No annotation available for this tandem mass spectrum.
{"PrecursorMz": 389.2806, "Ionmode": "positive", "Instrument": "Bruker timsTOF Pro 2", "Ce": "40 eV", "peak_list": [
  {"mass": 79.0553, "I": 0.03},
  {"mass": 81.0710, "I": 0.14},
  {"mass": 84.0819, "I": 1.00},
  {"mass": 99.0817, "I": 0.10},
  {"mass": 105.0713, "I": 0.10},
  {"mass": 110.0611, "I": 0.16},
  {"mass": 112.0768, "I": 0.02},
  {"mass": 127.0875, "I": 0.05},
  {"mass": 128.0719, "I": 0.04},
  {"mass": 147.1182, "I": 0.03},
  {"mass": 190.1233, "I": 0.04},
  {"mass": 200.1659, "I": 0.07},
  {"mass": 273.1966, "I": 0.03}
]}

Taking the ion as [M+H]+, the neutral mass is 389.2806 - 1.0073 = 388.2733 Da.
Taking C23H36N2O3 from the 21 candidates at 10 ppm (+1.9 ppm error, RDBE 7).
What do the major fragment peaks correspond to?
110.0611 C6H8NO+, loss of C17H29NO2
105.0713 C8H9+, loss of C15H28N2O3
99.0817 C6H11O+, loss of C17H26N2O2
84.0819 C5H10N+, loss of C18H27NO3; tetrahydropyridinium (piperidine type)
81.0710 C6H9+, loss of C17H28N2O3
Verdict: Cc1ccc(C(C)(C)CNC(=O)N2CCC(OCC3CCCCO3)CC2)cc1 (formula C23H36N2O3).
